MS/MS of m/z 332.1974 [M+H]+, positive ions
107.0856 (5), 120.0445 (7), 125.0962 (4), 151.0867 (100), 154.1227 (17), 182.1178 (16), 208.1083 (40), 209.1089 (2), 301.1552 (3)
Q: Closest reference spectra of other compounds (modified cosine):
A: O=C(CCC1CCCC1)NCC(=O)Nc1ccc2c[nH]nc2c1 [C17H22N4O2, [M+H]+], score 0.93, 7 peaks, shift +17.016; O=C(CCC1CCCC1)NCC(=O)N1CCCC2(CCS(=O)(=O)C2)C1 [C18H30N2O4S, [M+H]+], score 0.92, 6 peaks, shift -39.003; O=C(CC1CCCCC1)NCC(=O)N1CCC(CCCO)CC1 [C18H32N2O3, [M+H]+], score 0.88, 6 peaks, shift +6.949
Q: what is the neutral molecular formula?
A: C18H25N3O3
Q: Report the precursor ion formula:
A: C18H26N3O3+
Q: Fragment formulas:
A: 208.1083 C10H14N3O2+, 182.1178 C10H16NO2+, 154.1227 C9H16NO+, 151.0867 C8H11N2O+, 125.0962 C8H13O+, 120.0445 C7H6NO+, 107.0856 C8H11+
Q: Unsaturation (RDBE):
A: 8
Q: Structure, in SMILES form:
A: CNC(=O)c1ccc(NC(=O)CNC(=O)CCC2CCCC2)cc1
Q: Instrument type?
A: Orbitrap ID-X
Q: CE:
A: 20% (normalized)
